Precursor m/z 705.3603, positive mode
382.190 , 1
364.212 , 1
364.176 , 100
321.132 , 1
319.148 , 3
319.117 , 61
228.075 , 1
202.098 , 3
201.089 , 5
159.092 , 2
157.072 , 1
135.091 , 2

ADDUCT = [2M+Na]+
FORMULA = C18H23N5O2
SMILES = N1(c2ccc(NC(=O)C(c3cccnc3)N(C)C)nc2)CCOCC1
INSTRUMENT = Bruker timsTOF Pro 2
COLLISION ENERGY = 60 eV
CCS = 270.9
